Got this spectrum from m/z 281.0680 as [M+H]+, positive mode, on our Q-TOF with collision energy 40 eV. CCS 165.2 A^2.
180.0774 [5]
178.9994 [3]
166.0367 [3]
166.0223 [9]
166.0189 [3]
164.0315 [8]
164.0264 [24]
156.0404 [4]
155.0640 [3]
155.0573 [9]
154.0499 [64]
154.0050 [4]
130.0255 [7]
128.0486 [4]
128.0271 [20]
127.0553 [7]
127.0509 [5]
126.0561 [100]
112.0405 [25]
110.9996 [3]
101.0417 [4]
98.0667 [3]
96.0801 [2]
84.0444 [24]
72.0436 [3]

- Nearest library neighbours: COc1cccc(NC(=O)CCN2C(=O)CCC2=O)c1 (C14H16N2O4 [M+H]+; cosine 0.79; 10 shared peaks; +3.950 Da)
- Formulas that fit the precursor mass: C11H15ClF2N2S (-1.9 ppm), C13H13ClN2O3 (-2.7 ppm), C8H16ClF3N2OS (-6.0 ppm), C10H12F3N2O2P (+6.7 ppm); 43 CHNOPSFCl formulas within 10 ppm
- Molecular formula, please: C13H13ClN2O3
- What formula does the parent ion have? C13H14ClN2O3+
- Candidate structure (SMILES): c1cc(Cl)ccc1NC(=O)CCN1C(=O)CCC1=O
